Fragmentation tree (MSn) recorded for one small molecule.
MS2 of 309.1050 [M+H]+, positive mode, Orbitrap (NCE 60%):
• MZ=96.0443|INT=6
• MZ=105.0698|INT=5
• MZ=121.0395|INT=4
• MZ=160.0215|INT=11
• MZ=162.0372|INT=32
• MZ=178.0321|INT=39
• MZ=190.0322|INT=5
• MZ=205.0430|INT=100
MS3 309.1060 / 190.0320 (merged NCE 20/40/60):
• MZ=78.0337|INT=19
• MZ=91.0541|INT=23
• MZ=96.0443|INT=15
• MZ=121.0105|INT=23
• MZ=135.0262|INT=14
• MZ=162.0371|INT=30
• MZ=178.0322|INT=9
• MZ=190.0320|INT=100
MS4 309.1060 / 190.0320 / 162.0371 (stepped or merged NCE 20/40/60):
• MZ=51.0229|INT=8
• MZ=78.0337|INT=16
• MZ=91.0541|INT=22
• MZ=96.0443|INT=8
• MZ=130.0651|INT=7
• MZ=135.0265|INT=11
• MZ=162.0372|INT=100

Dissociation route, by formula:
C18H17N2OS+, minus C8H9N gives C10H8NOS+, minus CO gives C9H8NS+
FORMULA	C18H16N2OS
NAME	N-(1-PHENYLETHYL)-6-(THIOPHEN-2-YL)PYRIDINE-3-CARBOXAMIDE
SMILES	CC(NC(=O)c1ccc(-c2cccs2)nc1)c1ccccc1
